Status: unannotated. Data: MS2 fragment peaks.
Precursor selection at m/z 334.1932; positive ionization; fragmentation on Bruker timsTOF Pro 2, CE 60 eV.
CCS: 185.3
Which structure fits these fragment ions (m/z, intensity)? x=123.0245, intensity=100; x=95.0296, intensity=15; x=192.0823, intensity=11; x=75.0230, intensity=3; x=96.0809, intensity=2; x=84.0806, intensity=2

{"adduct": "[M+H]+", "formula": "C18H24FN3O2", "groups": "amide, tertiary amine, benzene ring, piperidine, pyrrolidine, aryl fluoride", "name": "2-fluoro-N-{1-[2-oxo-2-(pyrrolidin-1-yl)ethyl]piperidin-4-yl}benzamide", "smiles": "c1cccc(C(=O)NC2CCN(CC(=O)N3CCCC3)CC2)c1F"}
